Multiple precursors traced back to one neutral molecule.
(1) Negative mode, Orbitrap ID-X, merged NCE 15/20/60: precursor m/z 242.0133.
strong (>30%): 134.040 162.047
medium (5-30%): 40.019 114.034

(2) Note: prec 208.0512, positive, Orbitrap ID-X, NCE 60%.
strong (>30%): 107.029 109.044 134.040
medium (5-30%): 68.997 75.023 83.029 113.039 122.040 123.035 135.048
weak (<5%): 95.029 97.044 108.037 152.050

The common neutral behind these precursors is 207.0439 from 242.0133 as [M+Cl]-; 207.0439 from 208.0512 as [M+H]+.
formula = C9H6FN3O2
fragments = from the [M+H]+ precursor, 109.044 C7H6F+, 97.044 C6H6F+, 95.029 C6H4F+, 75.023 C6H3+
smiles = O=C(O)c1cn(-c2ccc(F)cc2)nn1
